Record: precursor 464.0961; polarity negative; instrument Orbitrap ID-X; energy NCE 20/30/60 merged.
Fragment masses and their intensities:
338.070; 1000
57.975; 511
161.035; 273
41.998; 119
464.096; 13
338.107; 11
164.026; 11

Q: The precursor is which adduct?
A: [M-H]-
Q: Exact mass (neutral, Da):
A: 465.1026
Q: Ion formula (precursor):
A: C23H19ClN5O2S-
Q: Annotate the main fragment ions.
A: 338.070 C18H13ClN3O2-, 41.998 CNO-
Q: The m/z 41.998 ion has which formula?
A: CNO-
Q: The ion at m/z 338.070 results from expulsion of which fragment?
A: C5H6N2S
Q: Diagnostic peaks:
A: 41.998 = cyanate
Q: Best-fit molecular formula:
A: C23H20ClN5O2S
Q: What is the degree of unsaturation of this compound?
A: 16
Q: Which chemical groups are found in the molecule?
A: amide; benzene ring; indole; aryl chloride
Q: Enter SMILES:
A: O=C(NCCc1c[nH]c2ccc(Cl)cc12)c1cccc(NC(=O)c2nnc(C3CC3)s2)c1
Q: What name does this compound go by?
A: N-(3-{[2-(5-CHLORO-1H-INDOL-3-YL)ETHYL]CARBAMOYL}PHENYL)-5-CYCLOPROPYL-1,3,4-THIADIAZOLE-2-CARBOXAMIDE
